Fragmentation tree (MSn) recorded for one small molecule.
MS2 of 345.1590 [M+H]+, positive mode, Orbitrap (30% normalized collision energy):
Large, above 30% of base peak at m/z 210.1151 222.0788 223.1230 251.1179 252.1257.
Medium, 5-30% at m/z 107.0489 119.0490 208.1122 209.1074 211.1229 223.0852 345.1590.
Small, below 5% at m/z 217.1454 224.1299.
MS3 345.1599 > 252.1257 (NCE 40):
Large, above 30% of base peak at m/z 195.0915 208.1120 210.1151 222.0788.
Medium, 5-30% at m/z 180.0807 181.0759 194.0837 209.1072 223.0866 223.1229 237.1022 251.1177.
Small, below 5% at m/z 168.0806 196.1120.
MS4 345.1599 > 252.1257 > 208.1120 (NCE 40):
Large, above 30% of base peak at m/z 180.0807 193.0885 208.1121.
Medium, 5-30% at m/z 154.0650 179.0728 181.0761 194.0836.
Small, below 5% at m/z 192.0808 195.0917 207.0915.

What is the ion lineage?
C22H21N2O2+ -(C6H5O)-> C16H16N2O+ -(CH2NO)-> C15H14N+
{"formula": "C22H20N2O2", "smiles": "CCn1c2ccccc2c2cc(NC(=O)COc3ccccc3)ccc21"}
